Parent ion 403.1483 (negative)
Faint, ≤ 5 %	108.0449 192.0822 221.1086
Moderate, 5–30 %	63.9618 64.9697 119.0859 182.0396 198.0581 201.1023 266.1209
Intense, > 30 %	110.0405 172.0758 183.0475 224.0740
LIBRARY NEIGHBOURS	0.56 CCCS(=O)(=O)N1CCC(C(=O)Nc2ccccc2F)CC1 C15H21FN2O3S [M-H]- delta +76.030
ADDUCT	[M-H]-
CANDIDATE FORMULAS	C13H29N2O10P (-1.0 ppm), C21H25FN2O3S (-3.5 ppm), C15H24F4N2O6 (-3.6 ppm); 72 CHNOPSFCl formulas within 5 ppm
FORMULA	C21H25FN2O3S
FRAGMENTS	224.0740 C11H14NO2S-; 201.1023 C12H13N2O-; 183.0475 C9H11O2S-; 172.0758 C11H10NO-; 119.0859 C9H11-; 110.0405 C6H5FN-; 64.9697 HO2S-; 63.9618 O2S-
SMILES	Cc1cc(C)c(S(=O)(=O)N2CCCC(C(=O)Nc3ccccc3F)C2)c(C)c1
INSTRUMENT	Orbitrap ID-X
COLLISION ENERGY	NCE 45
